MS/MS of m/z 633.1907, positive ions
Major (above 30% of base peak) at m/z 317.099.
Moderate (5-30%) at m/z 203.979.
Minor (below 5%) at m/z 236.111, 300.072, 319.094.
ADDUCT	[2M+H]+
FORMULA	C13H20N2O3S2
FRAGMENTS	203.979 C6H6NO3S2+
RDBE	5
SMILES	C1N(C(=O)c2sc(S(N)(=O)=O)cc2C)CCC1(C)CC
NAME	5-(3-ethyl-3-methylpyrrolidine-1-carbonyl)-4-methylthiophene-2-sulfonamide
INSTRUMENT	Bruker timsTOF Pro 2
COLLISION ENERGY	stepped 20/40/60 eV
CCS	243.3
